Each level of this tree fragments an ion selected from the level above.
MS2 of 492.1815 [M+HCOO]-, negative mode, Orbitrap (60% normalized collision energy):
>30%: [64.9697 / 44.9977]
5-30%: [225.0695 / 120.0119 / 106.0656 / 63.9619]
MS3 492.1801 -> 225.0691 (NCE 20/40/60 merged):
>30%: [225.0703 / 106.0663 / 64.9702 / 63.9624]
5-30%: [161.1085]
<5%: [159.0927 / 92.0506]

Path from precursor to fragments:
C23H30N3O7S- -(C13H17NO5)-> C10H13N2O2S-
Question: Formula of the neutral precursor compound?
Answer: C22H29N3O5S
Question: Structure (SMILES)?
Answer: COc1ccc(CC(=O)NCCS(=O)(=O)N2CCN(c3ccccc3)CC2)cc1OC
